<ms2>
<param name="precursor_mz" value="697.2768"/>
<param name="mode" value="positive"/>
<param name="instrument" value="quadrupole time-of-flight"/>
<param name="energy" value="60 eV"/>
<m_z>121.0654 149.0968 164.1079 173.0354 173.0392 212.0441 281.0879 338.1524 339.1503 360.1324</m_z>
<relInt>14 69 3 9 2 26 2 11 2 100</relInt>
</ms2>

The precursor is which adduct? [2M+Na]+. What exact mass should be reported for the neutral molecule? 337.1426. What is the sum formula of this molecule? C19H19N3O3. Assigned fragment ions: 360.1324 C19H19N3NaO3+; 212.0441 C9H7N3NaO2+; 149.0968 C10H13O+; 121.0654 C8H9O+. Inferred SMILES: CCC(NC(=O)c1cnc2ccccn2c1=O)c1ccc(OC)cc1.
